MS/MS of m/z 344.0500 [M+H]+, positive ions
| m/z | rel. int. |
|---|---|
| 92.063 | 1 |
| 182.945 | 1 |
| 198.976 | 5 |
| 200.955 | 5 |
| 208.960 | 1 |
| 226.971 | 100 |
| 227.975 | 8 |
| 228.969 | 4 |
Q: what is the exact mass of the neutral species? 343.0419. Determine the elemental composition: C14H18BrNO4. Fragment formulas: 226.971 C9H8BrO2+, 200.955 C7H6BrO2+, 198.976 C8H8BrO+. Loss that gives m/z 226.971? C5H11NO2. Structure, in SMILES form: C1COc2cc(CN3CC(O)C(CO)C3)c(Br)cc2O1. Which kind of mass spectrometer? Bruker timsTOF Pro 2. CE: 40 eV. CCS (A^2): 167.4.
